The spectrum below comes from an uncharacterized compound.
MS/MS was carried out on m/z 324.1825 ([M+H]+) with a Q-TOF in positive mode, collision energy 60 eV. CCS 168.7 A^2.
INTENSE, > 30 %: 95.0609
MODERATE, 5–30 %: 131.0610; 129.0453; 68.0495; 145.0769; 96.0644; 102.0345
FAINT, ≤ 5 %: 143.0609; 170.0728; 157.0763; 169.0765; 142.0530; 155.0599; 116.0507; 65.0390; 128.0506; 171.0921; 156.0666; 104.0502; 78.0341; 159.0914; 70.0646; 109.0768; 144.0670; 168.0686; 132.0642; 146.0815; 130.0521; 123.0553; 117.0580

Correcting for [M+H]+, the parent compound comes out at 324.1825 - 1.0073 = 323.1752 Da.
The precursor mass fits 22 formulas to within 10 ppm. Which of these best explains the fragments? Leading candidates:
C15H22FN5O2 -1.6 ppm, 92%
C18H21N5O +1.9 ppm, 91%
C16H26N3O2P -3.2 ppm, 87%
Candidate C18H21N5O preferred (+1.9 ppm, RDBE 11); candidates such as C15H22FN5O2 achieve the same coverage only with more heteroatom kinds.
The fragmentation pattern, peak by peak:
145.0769 C9H9N2+, loss of C9H13N3O
131.0610 C8H7N2+, loss of C10H15N3O
129.0453 C8H5N2+, loss of C10H17N3O
95.0609 C5H7N2+, loss of C13H15N3O
68.0495 C4H6N+, loss of C14H16N4O
Fragment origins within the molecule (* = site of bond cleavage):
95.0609 *Cn1cc(C)cn1
Correct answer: Cc1cnn(CC(=O)N2CCCN(c3ccc(C#N)cc3)CC2)c1 with formula C18H21N5O
